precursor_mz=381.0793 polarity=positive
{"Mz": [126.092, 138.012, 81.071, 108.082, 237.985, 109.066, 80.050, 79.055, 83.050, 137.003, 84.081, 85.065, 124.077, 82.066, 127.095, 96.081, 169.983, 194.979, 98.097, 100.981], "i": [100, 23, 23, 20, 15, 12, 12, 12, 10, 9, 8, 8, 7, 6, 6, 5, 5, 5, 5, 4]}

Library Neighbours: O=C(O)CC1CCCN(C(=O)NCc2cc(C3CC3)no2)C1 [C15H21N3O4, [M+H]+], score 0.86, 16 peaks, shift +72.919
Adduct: [M+H]+
Neutral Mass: 380.0710
Formula: C16H17ClN4O3S
Diagnostic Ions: 84.081 = tetrahydropyridinium (piperidine type)
Smiles: O=C(O)CC1CCCN(C(=O)Nc2nnc(-c3cccc(Cl)c3)s2)C1
Name: 2-(1-{[5-(3-chlorophenyl)-1,3,4-thiadiazol-2-yl]carbamoyl}piperidin-3-yl)acetic acid
Instrument: Bruker timsTOF Pro 2
Collision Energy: 60 eV
Ccs: 187.7
